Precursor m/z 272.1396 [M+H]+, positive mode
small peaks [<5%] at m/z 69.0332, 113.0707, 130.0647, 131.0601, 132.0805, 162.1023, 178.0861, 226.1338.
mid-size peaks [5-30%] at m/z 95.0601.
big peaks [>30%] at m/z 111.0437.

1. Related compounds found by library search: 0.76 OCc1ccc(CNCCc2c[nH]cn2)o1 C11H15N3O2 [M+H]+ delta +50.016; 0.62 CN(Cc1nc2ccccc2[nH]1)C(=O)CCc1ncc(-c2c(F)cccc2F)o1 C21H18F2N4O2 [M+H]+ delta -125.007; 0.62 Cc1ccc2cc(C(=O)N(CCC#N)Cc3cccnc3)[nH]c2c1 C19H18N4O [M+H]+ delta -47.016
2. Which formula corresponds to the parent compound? C15H17N3O2
3. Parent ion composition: C15H18N3O2+
4. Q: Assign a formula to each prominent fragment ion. 226.1338 C14H16N3+, 162.1023 C9H12N3+, 111.0437 C6H7O2+, 69.0332 C4H5O+
5. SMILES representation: CC1=C(C(=O)N(C)Cc2nc3ccccc3[nH]2)CCO1
6. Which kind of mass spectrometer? Orbitrap ID-X
7. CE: NCE 30%
